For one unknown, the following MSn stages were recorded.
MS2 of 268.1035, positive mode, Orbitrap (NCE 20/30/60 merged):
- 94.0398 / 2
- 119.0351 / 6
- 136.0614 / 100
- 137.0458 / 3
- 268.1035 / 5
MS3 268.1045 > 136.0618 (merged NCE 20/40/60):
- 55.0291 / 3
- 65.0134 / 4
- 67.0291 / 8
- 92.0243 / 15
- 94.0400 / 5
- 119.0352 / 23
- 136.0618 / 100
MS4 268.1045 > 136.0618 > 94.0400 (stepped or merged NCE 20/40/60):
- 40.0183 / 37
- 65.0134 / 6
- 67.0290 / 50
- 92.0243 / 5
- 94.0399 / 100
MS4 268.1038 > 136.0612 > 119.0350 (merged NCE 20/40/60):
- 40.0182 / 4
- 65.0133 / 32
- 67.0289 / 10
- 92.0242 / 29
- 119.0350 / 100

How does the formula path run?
C10H14N5O4+ -(C5H8O4)-> C5H6N5+ -(CH2N2)-> C4H4N3+
C10H14N5O4+ -(C5H8O4)-> C5H6N5+ -(H3N)-> C5H3N4+
ADDUCT: [M+H]+
FORMULA: C10H13N5O4
NP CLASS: Carbohydrates / Nucleosides
SMILES: Nc1ncnc2c1ncn2C1OC(CO)C(O)C1O
REPORTED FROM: Crocus sativus, Ophiocordyceps sinensis, Panax ginseng, Isatis tinctoria and 56 more
